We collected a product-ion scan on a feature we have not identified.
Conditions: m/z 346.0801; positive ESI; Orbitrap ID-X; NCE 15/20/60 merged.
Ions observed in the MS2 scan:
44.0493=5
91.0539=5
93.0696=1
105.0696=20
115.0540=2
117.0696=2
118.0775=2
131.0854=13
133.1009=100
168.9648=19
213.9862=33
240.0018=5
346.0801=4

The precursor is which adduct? [M+H]+. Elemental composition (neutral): C18H20BrNO. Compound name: 2-(4-bromophenyl)-N-[1-(2,5-dimethylphenyl)ethyl]acetamide. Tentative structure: Cc1ccc(C)c(C(C)NC(=O)Cc2ccc(Br)cc2)c1.
